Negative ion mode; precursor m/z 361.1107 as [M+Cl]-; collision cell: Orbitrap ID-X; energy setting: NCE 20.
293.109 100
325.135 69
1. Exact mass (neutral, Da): 326.1413
2. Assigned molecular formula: C14H22N4O3S
3. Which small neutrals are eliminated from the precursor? ClH (hydrogen chloride) to 325.135
4. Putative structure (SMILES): O=C(c1cn[nH]c1)N1CCC(S(=O)(=O)N2CCCCC2)CC1
